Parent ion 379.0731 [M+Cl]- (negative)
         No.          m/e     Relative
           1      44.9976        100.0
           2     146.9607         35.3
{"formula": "C17H17ClN4O2", "smiles": "O=C(NCCn1cc(-c2ccoc2)cn1)NCc1ccc(Cl)cc1", "instrument": "Orbitrap ID-X", "collision_energy": "60% (normalized)"}
